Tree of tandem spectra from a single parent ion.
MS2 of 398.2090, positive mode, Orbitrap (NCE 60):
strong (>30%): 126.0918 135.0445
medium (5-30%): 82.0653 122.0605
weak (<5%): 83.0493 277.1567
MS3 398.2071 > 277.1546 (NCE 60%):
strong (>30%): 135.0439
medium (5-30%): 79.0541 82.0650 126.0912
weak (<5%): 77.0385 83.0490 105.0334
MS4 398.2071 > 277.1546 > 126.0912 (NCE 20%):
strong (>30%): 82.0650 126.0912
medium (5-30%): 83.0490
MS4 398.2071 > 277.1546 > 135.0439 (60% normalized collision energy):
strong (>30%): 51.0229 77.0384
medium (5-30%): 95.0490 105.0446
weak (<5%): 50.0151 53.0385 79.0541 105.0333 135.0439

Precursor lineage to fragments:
C22H28N3O4+ -(C7H7NO)-> C15H21N2O3+ -(C8H9NO2)-> C7H12NO+
C22H28N3O4+ -(C7H7NO)-> C15H21N2O3+ -(C7H14N2O)-> C8H7O2+
{"adduct": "[M+H]+", "formula": "C22H27N3O4", "name": "N-[(2H-1,3-BENZODIOXOL-5-YL)METHYL]-2-[1-(3,5-DIMETHYL-1H-PYRROLE-2-CARBONYL)PIPERIDIN-4-YL]ACETAMIDE", "smiles": "c12ccc(CNC(=O)CC3CCN(C(=O)c4[nH]c(C)cc4C)CC3)cc1OCO2"}
